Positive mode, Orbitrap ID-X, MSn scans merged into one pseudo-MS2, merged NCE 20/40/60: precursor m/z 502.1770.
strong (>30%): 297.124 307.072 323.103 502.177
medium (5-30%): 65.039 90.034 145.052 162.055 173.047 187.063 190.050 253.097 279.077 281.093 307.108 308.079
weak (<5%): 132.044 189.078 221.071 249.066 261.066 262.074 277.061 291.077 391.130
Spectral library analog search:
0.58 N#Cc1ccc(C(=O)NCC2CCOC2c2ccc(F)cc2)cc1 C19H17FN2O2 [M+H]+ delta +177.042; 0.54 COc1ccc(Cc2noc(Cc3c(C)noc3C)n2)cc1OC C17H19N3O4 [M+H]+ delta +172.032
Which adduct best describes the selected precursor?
[M+H]+
Anyone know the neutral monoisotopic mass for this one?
501.1700
Which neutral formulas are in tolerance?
C19H34F2N3O4PS2 (+0.2 ppm), C28H24FN3O5 (-0.5 ppm), C23H24F5N3O4 (+2.0 ppm), C17H35ClF3N3O4S2 (-2.5 ppm), C14H29FN9O6PS (+2.8 ppm); 178 CHNOPSFCl formulas within 5 ppm
Formula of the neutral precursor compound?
C28H24FN3O5
Molecule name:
Cabozantinib
Q: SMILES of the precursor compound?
COc1cc2nccc(Oc3ccc(NC(=O)C4(C(=O)Nc5ccc(F)cc5)CC4)cc3)c2cc1OC
